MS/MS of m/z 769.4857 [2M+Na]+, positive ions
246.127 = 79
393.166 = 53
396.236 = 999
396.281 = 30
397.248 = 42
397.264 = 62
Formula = C20H31N5O2
Fragments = 396.236 C20H31N5NaO2+
Smiles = Cn1ncc(C2CC2)c1CNC(=O)NC1CCC(C(=O)N2CCCCC2)C1
Instrument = Bruker timsTOF Pro 2
Collision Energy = 60 eV
Ccs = 272.9
